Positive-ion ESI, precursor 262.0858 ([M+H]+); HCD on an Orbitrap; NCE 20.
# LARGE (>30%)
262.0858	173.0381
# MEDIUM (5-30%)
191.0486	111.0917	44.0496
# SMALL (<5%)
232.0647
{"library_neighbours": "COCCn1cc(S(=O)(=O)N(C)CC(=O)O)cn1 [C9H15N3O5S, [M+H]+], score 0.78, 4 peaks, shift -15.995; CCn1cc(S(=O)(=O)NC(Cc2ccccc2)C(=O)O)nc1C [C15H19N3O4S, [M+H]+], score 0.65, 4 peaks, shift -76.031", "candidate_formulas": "C7H9F2N7O2 (-0.2 ppm), C9H15N3O4S (+0.8 ppm), C12H12ClN5 (+1.5 ppm), C8H17ClFNO5 (+2.3 ppm), C7H17FNO6P (+3.0 ppm); 15 CHNOPSFCl formulas within 5 ppm", "formula": "C9H15N3O4S", "smiles": "Cc1nn(C)c(C)c1S(=O)(=O)N(C)CC(=O)O"}
